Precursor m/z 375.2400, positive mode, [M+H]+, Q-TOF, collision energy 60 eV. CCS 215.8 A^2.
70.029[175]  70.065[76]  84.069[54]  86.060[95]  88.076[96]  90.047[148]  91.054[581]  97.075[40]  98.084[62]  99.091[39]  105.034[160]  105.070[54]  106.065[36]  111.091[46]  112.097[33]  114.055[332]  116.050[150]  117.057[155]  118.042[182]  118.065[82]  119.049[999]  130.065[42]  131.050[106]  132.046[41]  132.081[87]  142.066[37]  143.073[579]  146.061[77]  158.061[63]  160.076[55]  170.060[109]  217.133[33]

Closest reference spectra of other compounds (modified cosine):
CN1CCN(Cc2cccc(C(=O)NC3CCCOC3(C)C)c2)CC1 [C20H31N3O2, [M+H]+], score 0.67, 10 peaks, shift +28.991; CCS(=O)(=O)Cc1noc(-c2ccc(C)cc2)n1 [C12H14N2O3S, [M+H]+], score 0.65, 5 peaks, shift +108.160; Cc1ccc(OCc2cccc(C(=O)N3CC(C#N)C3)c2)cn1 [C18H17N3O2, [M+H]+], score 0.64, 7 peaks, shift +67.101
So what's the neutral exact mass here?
374.2318
Candidate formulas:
C12H32ClFN8O2 (+1.7 ppm), C20H30N4O3 (+2.5 ppm), C18H32F2N4S (+3.1 ppm), C16H26N10O (+9.7 ppm); 32 CHNOPSFCl formulas within 10 ppm
Q: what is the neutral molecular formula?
C20H30N4O3
Major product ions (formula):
143.073 C10H9N+; 119.049 C8H7O+; 114.055 C5H8NO2+; 91.054 C7H7+; 70.029 C3H4NO+
Which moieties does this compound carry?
amide, tertiary amine, benzene ring, piperazine, morpholine
Best-matching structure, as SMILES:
CN1CCN(Cc2ccc(C(=O)NCCC(=O)N3CCOCC3)cc2)CC1
